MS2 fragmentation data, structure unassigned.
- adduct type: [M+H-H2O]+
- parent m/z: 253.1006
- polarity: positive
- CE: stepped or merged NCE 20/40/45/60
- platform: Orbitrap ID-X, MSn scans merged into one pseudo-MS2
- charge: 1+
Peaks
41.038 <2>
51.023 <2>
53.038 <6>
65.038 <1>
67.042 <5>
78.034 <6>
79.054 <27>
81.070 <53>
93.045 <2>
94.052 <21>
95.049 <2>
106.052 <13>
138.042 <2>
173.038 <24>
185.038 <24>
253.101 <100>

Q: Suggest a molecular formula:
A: C12H18N2O3S
Q: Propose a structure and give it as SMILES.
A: CS(=O)(=O)c1ccc(NCC2(O)CCCC2)nc1
